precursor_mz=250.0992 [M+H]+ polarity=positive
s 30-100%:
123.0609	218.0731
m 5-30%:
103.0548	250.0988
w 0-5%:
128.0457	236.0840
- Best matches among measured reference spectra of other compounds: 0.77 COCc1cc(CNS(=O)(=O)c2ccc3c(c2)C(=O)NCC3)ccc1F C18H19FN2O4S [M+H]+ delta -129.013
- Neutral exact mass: 249.0914
- Suggest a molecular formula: C12H12FN3O2
- Which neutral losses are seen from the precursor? CH4O (methanol) to 218.0731
- Key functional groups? ester; methoxy; benzene ring; aryl fluoride
- Top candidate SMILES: c1nc(C(=O)OC)nn1CCc1ccccc1F
- Instrument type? Bruker timsTOF Pro 2
- Which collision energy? 20 eV
- Collision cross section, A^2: 151.8
